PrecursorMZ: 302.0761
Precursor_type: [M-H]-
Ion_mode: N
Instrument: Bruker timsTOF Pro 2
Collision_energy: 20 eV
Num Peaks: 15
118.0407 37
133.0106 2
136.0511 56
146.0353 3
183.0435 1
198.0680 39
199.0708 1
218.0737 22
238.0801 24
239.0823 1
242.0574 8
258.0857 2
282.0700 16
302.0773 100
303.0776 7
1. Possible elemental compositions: C12H12F3N3O3 (+1.0 ppm), C11H23Cl2NO2S (+2.4 ppm), C7H15F2N5O4S (+6.9 ppm); 48 CHNOPSFCl formulas within 10 ppm
2. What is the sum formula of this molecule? C12H12F3N3O3
3. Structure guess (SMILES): Nc1ccncc1C(=O)N1CC(C(=O)O)C(C(F)(F)F)C1
